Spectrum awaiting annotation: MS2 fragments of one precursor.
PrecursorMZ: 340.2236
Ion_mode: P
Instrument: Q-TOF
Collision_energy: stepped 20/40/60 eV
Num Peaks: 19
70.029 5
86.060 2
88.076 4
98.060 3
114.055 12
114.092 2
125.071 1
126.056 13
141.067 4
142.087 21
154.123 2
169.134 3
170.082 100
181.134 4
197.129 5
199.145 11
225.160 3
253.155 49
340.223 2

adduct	[M+H]+
formula	C17H29N3O4
groups	amide; lactam; piperazine; morpholine
smiles	CC(C)CN1CCN(C(=O)CCC(=O)N2CCOCC2)C(C)C1=O
